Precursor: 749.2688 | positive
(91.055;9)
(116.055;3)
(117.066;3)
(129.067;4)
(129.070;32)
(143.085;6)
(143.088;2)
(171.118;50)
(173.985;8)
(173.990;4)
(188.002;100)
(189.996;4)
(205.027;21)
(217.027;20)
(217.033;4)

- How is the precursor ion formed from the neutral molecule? [2M+H]+
- State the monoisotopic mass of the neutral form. 374.1300
- Neutral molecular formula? C19H22N2O4S
- Structure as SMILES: CNS(=O)(=O)c1ccc(C(=O)N2CC3CCCCC32c2ccccc2)o1
- Structure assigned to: N-methyl-5-{6-phenyl-7-azabicyclo[4.2.0]octane-7-carbonyl}furan-2-sulfonamide
- MS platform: Bruker timsTOF Pro 2
- Energy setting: 60 eV
- Collision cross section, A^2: 261.2
